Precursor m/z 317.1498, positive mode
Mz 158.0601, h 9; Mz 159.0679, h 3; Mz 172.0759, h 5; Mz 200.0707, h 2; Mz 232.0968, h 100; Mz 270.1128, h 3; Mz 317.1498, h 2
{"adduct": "[M+H]+", "formula": "C17H20N2O4", "smiles": "COC(=O)COc1ccc(NC(=O)C(C)CN)c2ccccc12", "instrument": "Orbitrap ID-X", "collision_energy": "20% (normalized)"}
